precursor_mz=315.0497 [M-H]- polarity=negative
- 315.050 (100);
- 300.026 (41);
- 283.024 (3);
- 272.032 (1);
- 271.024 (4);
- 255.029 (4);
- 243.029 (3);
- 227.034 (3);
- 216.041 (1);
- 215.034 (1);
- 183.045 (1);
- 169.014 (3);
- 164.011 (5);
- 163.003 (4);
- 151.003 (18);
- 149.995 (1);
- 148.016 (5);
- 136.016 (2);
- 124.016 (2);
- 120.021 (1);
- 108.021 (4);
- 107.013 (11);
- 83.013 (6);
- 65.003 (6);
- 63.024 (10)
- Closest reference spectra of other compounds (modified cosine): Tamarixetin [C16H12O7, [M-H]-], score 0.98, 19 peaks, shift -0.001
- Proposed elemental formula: C16H12O7
- Elemental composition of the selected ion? C16H11O7-
- Which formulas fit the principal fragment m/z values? 300.026 C15H8O7-; 164.011 C8H4O4-; 163.003 C8H3O4-; 151.003 C7H3O4-; 148.016 C8H4O3-; 108.021 C6H4O2-; 107.013 C6H3O2-; 63.024 C5H3-
- Do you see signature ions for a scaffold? 151.003 = flavonoid A-ring RDA ion (1,3A-)
- Which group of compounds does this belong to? Flavonoids / Flavones
- Biosynthetic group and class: Shikimates and Phenylpropanoids > Flavonoids
- Identify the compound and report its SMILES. COc1cc(-c2oc3cc(O)cc(O)c3c(=O)c2O)ccc1O
- Title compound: Isorhamnetin
- Detected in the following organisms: Ginkgo biloba, Hippophae rhamnoides, Astragalus mongholicus and others
- Which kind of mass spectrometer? Orbitrap ID-X
- CE: NCE 20/45/60 merged
